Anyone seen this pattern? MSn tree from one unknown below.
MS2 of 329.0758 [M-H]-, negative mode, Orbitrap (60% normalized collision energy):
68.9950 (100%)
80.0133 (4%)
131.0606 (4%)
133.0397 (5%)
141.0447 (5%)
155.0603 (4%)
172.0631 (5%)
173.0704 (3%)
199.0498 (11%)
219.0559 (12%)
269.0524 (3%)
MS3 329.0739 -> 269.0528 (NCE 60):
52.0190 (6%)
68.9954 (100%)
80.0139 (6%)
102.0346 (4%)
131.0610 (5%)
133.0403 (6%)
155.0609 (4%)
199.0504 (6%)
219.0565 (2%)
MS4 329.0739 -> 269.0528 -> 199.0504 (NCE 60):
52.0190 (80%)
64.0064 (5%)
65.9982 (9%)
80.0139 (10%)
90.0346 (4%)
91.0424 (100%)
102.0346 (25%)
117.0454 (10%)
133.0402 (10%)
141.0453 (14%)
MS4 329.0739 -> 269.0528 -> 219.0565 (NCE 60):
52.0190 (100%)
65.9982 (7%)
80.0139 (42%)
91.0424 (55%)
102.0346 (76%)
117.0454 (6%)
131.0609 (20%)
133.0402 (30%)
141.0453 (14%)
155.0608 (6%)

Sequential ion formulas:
C14H12F3N2O4- -(C2H4O2)-> C12H8F3N2O2- -(CHF3)-> C11H7N2O2-
C14H12F3N2O4- -(C2H4O2)-> C12H8F3N2O2- -(CF2)-> C11H8FN2O2-
1. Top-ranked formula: C14H13F3N2O4
2. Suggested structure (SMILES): COC(=O)C(O)(c1c(C)[nH]n(-c2ccccc2)c1=O)C(F)(F)F
